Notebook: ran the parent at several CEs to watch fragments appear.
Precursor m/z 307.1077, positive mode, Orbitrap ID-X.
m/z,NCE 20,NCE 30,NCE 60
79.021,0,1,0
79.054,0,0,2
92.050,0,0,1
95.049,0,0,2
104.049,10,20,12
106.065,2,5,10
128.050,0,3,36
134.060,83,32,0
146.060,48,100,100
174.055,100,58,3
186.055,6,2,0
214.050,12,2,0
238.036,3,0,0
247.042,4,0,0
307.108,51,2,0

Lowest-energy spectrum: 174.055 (C10H8NO2+) on top. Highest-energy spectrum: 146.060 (C9H8NO+) on top.
Adduct: [M+H]+
Fragments: 214.050 C12H8NO3+, 174.055 C10H8NO2+, 146.060 C9H8NO+, 134.060 C8H8NO+, 128.050 C9H6N+, 106.065 C7H8N+, 104.049 C7H6N+
Formula: C18H14N2O3
Smiles: O=C(COC(=O)c1ccc2ccccc2n1)Nc1ccccc1
